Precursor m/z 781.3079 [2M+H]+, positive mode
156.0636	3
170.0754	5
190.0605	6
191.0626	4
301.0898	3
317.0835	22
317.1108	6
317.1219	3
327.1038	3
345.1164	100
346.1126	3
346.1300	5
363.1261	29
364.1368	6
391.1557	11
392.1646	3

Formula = C19H20F2N4O3
Groups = ester, aniline nitrogen, benzene ring, pyrazole, pyrimidine, aryl fluoride
Smiles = CCOC(=O)c1c(C)nn2c(=O)cc(CN(CC)c3ccc(F)c(F)c3)[nH]c12
Instrument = Bruker timsTOF Pro 2
Collision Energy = 60 eV
Ccs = 268.9
